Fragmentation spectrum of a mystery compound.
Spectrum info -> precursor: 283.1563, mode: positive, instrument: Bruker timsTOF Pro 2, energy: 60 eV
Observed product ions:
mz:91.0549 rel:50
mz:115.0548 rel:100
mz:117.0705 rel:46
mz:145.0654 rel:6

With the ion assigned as [M+H]+, the free molecule has mass 283.1563 - 1.0073 = 282.1490.
Of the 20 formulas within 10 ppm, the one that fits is C16H18N4O (+3.4 ppm, RDBE 10).
Major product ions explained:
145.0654 C10H9O+, loss of C6H10N4
117.0705 C9H9+, loss of C7H10N4O
115.0548 C9H7+, loss of C7H12N4O
91.0549 C7H7+, loss of C9H12N4O; benzyl/tropylium
Q: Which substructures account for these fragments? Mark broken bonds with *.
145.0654 *C(=O)c1cccc2c1CCC2
117.0705 *c1cccc2c1CCC2
115.0548 *c1cccc2c1CCC2
The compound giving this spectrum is N-(5-cyclopropyl-4-methyl-4H-1,2,4-triazol-3-yl)-2,3-dihydro-1H-indene-4-carboxamide, C16H18N4O, SMILES Cn1c(NC(=O)c2cccc3c2CCC3)nnc1C1CC1.
